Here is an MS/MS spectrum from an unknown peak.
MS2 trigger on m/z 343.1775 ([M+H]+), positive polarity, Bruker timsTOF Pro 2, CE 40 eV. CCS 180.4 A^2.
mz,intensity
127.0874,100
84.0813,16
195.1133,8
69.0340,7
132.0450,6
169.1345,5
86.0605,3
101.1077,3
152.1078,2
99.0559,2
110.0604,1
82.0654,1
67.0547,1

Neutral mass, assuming [M+H]+: 343.1775 - 1.0073 = 342.1702 Da.
Candidates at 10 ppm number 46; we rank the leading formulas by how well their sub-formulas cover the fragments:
C15H23FN4O4 -0.3 ppm, 100%
C18H22N4O3 +3.0 ppm, 100%
C16H19FN8 -4.2 ppm, 100%
Spectrum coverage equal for C18H22N4O3 and C16H19FN8. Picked C18H22N4O3, +3.0 ppm, RDBE 10.
The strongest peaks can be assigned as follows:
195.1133 C10H15N2O2+, loss of C8H8N2O
169.1345 C9H17N2O+, loss of C9H6N2O2
132.0450 C8H6NO+, loss of C10H17N3O2
127.0874 C6H11N2O+, loss of C12H12N2O2
84.0813 C5H10N+, loss of C13H13N3O3; tetrahydropyridinium (piperidine type)
69.0340 C4H5O+, loss of C14H18N4O2
Hit: N-[(1,2-benzoxazol-3-yl)methyl]-4-cyclopropaneamidopiperidine-1-carboxamide, C18H22N4O3, O=C(NC1CCN(C(=O)NCc2noc3ccccc23)CC1)C1CC1
